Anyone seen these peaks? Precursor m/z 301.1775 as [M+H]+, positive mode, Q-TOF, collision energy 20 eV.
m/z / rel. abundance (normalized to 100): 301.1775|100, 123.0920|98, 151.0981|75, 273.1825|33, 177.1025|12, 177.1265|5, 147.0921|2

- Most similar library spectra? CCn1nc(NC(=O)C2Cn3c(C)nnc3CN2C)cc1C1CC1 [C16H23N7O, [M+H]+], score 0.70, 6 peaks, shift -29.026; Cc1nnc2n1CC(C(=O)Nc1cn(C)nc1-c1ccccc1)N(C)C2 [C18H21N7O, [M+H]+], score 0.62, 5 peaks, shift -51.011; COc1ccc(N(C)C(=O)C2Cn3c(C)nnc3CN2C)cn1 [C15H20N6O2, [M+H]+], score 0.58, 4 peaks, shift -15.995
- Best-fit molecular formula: C15H20N6O
- What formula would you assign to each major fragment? 273.1825 C14H21N6+, 177.1025 C10H13N2O+, 151.0981 C7H11N4+, 123.0920 C7H11N2+
- Observed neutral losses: CO (carbon monoxide) to 273.1825
- Anyone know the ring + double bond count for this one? 9
- Candidate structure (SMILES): CCc1cnccc1NC(=O)C1Cn2c(C)nnc2CN1C
- Library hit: N-(3-ethylpyridin-4-yl)-3,7-dimethyl-5H,6H,7H,8H-[1,2,4]triazolo[4,3-a]pyrazine-6-carboxamide
